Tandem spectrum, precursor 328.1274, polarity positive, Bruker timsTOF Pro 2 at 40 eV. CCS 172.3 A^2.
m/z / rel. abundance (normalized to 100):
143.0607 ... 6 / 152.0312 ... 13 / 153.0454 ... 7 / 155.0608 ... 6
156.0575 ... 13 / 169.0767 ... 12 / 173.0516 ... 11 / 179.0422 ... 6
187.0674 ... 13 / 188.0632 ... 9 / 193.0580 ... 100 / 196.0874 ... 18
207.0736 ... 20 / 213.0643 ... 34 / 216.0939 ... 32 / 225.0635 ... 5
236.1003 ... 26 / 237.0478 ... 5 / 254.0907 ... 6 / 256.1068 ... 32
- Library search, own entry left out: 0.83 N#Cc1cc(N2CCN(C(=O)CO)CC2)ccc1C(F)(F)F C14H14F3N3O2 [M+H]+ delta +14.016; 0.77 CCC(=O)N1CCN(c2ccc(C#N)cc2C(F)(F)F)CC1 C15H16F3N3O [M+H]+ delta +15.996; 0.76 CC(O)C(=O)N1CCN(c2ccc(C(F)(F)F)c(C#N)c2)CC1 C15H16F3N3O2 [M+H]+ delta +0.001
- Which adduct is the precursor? [M+H]+
- Formula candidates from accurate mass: C15H16F3N3O2 (+2.0 ppm), C11H18N7O3P (-2.3 ppm), C13H21F3NO3P (-3.0 ppm), C10H23ClN5O3P (-7.9 ppm), C14H22N3O2PS (+9.4 ppm); 51 CHNOPSFCl formulas within 10 ppm
- Molecular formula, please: C15H16F3N3O2
- Major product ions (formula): 256.1068 C12H13F3N3+; 213.0643 C10H8F3N2+; 196.0874 C12H10N3+
- Rings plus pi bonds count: 8
- What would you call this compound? ethyl 4-[3-cyano-4-(trifluoromethyl)phenyl]piperazine-1-carboxylate
- Output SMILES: CCOC(=O)N1CCN(c2ccc(C(F)(F)F)c(C#N)c2)CC1
